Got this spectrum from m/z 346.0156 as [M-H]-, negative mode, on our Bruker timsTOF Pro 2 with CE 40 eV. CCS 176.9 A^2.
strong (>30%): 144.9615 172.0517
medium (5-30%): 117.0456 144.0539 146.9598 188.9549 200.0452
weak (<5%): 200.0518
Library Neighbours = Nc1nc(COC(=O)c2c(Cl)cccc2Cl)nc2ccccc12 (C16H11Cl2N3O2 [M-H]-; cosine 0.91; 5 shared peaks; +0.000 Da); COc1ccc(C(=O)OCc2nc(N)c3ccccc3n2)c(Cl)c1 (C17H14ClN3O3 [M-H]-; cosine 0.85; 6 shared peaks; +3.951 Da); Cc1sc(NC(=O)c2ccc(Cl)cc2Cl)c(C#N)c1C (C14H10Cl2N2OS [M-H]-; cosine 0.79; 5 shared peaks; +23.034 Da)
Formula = C16H11Cl2N3O2
Fragments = 200.0452 C10H6N3O2-, 172.0517 C9H6N3O-, 144.9615 C6H3Cl2-
Smiles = Nc1nc(COC(=O)c2cccc(Cl)c2Cl)nc2ccccc12
